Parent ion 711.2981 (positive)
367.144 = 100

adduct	[2M+Na]+
formula	C19H21FN2O3
rdbe	10
instrument	Bruker timsTOF Pro 2
collision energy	stepped 20/40/60 eV
ccs	264.2
